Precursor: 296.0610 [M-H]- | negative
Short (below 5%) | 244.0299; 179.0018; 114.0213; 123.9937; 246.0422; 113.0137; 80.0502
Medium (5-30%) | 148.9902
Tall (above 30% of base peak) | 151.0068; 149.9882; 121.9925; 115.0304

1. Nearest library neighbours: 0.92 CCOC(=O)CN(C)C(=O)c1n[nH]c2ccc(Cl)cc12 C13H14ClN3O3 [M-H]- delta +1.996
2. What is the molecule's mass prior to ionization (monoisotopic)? 297.0680
3. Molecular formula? C13H13ClFN3O2
4. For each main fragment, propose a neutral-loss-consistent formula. 151.0068 C7H4ClN2-; 148.9902 C7H2ClN2-; 115.0304 C7H3N2-
5. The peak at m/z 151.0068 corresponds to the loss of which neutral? C6H8FNO2
6. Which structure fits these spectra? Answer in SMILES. O=C(c1n[nH]c2ccc(Cl)cc12)N1CC(F)CC1CO
7. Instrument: Bruker timsTOF Pro 2
8. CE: 60 eV
9. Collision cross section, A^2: 163.7
